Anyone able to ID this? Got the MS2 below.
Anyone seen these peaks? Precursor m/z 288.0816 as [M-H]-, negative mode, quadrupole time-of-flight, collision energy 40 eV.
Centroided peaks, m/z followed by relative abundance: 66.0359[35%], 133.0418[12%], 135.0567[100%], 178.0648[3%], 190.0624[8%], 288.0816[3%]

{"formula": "C14H15N3O2S", "smiles": "O=C(NCCc1ccsc1)c1cc(=O)[nH]c(C2CC2)n1"}
